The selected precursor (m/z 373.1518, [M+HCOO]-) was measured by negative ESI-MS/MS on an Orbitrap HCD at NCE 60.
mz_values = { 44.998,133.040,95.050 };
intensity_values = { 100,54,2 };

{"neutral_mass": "328.1535", "candidate_formulas": "C17H20N4O3 (+0.2 ppm), C10H20N10OS (-1.9 ppm), C11H26Cl2N6O (-2.8 ppm), C14H27ClF2N2S (-4.7 ppm); 24 CHNOPSFCl formulas within 5 ppm", "formula": "C17H20N4O3", "smiles": "Cc1noc(C)c1CCC(=O)NCCn1cc(-c2ccco2)cn1"}
